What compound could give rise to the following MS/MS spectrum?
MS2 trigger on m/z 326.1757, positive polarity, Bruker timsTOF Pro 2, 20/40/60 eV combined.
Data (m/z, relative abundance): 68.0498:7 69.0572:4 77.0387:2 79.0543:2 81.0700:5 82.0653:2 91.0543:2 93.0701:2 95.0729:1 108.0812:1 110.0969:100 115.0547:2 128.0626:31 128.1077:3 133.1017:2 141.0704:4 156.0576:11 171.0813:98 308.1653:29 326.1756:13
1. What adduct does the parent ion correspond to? [M+H]+
2. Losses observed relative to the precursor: H2O (water) to 308.1653
3. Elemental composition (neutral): C20H23NO3
4. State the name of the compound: 1-(3-cyclopropyl-3-hydroxypyrrolidin-1-yl)-2-(7-methoxynaphthalen-1-yl)ethan-1-one
5. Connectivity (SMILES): COc1ccc2cccc(CC(=O)N3CCC(O)(C4CC4)C3)c2c1
